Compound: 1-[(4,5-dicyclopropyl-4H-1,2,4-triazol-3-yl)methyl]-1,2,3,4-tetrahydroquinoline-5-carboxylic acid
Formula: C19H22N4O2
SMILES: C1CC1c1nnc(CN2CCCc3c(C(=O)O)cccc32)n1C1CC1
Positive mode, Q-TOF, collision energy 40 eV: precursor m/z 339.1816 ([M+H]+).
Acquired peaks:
over 30%	190.087 [C11H12NO2+]
5 to 30%	172.076 [C11H10NO+]	144.081 [C10H10N+]	146.097 [C10H12N+]	162.103 [C9H12N3+]	131.073 [C9H9N+]
up to 5%	118.066 [C8H8N+]	130.066 [C9H8N+]	188.072 [C11H10NO2+]
CCS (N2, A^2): 186.2
